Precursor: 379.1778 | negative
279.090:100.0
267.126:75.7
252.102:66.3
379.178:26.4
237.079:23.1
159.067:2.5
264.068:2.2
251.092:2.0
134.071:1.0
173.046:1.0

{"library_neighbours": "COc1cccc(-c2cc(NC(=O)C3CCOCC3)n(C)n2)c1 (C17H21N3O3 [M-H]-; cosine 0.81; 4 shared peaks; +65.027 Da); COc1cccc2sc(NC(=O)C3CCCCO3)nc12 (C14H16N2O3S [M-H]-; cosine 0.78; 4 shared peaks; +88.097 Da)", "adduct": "[M-H]-", "formula": "C21H24N4O3", "fragments": "279.090 C15H11N4O2-; 267.126 C15H15N4O-; 237.079 C13H9N4O-", "smiles": "COc1ccc(-n2c(C)c(C)c3c(NC(=O)C4CCOCC4)ncnc32)cc1", "instrument": "Bruker timsTOF Pro 2", "collision_energy": "40 eV", "ccs": "204.8"}
